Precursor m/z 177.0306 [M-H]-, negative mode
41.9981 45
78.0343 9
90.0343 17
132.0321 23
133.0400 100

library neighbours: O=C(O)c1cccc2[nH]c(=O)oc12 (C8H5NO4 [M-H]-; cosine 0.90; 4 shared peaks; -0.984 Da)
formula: C8H6N2O3
diagnostic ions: 41.9981 = cyanate
groups: carboxylic acid; benzene ring; imidazole
smiles: O=C(O)c1cccc2[nH]c(=O)[nH]c12
instrument: Orbitrap ID-X
collision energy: 60% (normalized)
